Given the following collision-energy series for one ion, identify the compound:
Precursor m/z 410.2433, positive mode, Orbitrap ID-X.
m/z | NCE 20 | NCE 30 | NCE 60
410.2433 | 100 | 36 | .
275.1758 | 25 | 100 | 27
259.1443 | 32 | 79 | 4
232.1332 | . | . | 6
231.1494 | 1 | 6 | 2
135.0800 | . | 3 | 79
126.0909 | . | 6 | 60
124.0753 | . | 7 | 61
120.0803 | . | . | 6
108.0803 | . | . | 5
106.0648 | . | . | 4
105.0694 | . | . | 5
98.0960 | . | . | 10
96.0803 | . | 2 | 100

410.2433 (C24H32N3O3+) is most intense at low collision energy but is overtaken by 96.0803 (C6H10N+) at high collision energy.
Ion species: [M+H]+
Formula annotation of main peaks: 275.1758 C16H23N2O2+; 259.1443 C15H19N2O2+; 135.0800 C9H11O+; 126.0909 C7H12NO+; 124.0753 C7H10NO+; 96.0803 C6H10N+
Which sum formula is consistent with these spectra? C24H31N3O3
Putative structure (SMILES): COc1ccc(CCNC(=O)C2CCN(CC(=O)Nc3ccc(C)cc3)CC2)cc1
